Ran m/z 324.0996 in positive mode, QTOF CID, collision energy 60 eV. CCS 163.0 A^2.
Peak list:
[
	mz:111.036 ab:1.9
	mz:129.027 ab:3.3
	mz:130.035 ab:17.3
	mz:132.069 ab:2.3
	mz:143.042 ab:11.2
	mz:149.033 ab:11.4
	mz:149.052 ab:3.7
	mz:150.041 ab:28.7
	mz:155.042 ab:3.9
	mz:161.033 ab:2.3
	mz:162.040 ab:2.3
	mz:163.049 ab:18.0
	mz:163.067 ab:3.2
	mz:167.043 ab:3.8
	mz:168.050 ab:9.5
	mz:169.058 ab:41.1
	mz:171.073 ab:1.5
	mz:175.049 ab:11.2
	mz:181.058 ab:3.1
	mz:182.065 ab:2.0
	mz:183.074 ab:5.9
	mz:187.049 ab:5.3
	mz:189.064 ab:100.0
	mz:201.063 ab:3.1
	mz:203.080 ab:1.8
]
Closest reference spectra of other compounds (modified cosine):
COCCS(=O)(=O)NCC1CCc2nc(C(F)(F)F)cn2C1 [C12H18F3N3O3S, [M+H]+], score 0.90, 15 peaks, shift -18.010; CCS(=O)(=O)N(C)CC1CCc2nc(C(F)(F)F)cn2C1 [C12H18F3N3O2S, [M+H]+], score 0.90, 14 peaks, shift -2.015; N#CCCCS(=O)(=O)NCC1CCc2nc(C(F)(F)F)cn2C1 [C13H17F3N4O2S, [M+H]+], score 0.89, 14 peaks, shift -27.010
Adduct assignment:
[M+H]+
Formula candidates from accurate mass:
C12H16F3N3O2S (+2.4 ppm), C9H18ClN7O2S (-2.5 ppm), C11H21ClF3NO2S (-3.2 ppm), C6H17Cl2F2N9 (-8.9 ppm); 63 CHNOPSFCl formulas within 10 ppm
Predicted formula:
C12H16F3N3O2S
Which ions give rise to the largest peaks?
189.064 C8H8F3N2+; 187.049 C8H6F3N2+; 175.049 C7H6F3N2+; 163.049 C6H6F3N2+; 149.033 C5H4F3N2+
Proposed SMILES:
O=S(=O)(NCC1CCc2nc(C(F)(F)F)cn2C1)C1CC1
State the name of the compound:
N-{[2-(trifluoromethyl)-5H,6H,7H,8H-imidazo[1,2-a]pyridin-6-yl]methyl}cyclopropanesulfonamide
